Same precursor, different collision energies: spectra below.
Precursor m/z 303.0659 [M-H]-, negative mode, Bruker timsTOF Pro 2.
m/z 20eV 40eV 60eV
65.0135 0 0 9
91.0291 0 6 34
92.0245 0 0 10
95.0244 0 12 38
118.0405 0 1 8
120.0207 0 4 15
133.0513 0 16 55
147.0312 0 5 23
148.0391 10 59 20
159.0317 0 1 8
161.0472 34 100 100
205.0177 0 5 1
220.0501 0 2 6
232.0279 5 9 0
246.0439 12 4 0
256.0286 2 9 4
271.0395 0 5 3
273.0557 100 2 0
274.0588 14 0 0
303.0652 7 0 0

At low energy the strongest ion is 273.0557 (C13H10ClN4O-), but at high energy 161.0472 (C7H5N4O-) outgrows it.
1. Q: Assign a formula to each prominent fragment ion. 273.0557 C13H10ClN4O-; 161.0472 C7H5N4O-; 147.0312 C6H3N4O-; 133.0513 C6H5N4-; 120.0207 C5H2N3O-; 92.0245 C4H2N3-
2. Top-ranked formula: C14H13ClN4O2
3. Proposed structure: Cc1noc2ncnc(NC(CO)c3cccc(Cl)c3)c12
4. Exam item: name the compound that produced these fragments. 2-(3-chlorophenyl)-2-({3-methyl-[1,2]oxazolo[5,4-d]pyrimidin-4-yl}amino)ethan-1-ol
